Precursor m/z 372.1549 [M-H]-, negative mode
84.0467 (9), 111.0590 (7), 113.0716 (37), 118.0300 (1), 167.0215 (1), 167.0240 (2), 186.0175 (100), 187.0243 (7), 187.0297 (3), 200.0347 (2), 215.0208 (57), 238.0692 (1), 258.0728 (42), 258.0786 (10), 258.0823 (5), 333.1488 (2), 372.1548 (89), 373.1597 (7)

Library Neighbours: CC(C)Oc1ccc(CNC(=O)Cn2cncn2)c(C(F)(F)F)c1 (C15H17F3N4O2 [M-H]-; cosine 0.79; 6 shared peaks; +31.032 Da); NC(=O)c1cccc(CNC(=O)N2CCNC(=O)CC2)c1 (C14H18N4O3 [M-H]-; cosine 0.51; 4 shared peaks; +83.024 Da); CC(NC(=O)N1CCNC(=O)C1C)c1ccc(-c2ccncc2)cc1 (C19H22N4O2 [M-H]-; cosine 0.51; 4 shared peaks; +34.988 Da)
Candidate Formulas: C17H22F3N3O3 (+2.3 ppm), C17H25ClF5N (+7.0 ppm), C17H28ClN3O2S (+8.3 ppm); 74 CHNOPSFCl formulas within 10 ppm
Formula: C17H22F3N3O3
Smiles: CC(C)Oc1ccc(CNC(=O)N2CCNC(=O)C2C)c(C(F)(F)F)c1
Name: 2-methyl-3-oxo-N-{[4-(propan-2-yloxy)-2-(trifluoromethyl)phenyl]methyl}piperazine-1-carboxamide
Instrument: Bruker timsTOF Pro 2
Collision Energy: stepped 20/40/60 eV
Ccs: 193.6
